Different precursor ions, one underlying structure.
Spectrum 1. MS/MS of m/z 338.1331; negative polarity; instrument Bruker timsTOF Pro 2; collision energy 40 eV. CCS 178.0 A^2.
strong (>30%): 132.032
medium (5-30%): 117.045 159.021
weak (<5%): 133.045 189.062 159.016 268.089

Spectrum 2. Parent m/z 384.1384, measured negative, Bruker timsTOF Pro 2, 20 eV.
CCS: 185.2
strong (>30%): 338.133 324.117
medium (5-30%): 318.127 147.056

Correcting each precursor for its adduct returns 339.1404 from 338.1331 as [M-H]-, 339.1402 from 384.1384 as [M+HCOO]-.
1. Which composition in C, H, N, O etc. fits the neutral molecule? C16H19F2N3O3
2. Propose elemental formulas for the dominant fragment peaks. from the [M+HCOO]- precursor, 338.133 C16H18F2N3O3-; 324.117 C15H16F2N3O3-; 147.056 C8H7N2O-
3. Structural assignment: C1CC(O)(CNC(=O)c2cnn3cccc(OC)c23)CCC1(F)F
